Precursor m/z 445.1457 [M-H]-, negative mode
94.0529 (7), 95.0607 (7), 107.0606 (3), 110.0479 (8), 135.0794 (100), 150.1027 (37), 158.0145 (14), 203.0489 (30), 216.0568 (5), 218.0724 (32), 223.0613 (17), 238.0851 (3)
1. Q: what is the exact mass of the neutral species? 446.1536
2. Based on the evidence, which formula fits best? C20H23FN6O3S
3. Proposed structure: COc1ccc(-c2ncnc(N3CC(N(C)S(=O)(=O)c4c(C)n[nH]c4C)C3)c2F)cc1
4. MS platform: Orbitrap ID-X
5. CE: NCE 60
